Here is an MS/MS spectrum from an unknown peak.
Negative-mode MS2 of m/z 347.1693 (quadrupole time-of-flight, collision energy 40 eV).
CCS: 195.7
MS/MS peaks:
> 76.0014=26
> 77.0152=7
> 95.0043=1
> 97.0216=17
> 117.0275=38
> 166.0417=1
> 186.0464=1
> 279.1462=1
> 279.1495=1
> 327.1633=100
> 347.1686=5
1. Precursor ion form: [M-H]-
2. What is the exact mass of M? 348.1762
3. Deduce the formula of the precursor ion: C18H21F2N4O-
4. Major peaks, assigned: 327.1633 C18H20FN4O-; 117.0275 C4H3F2N2-
5. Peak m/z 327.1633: C18H20FN4O-
6. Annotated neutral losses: FH (hydrogen fluoride) to 327.1633
7. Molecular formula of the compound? C18H22F2N4O
8. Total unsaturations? 9
9. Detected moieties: amide, tertiary amine, benzene ring, piperidine, pyrazole
10. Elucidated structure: Cc1ccccc1CN1CCC(NC(=O)c2cc(C(F)F)[nH]n2)CC1
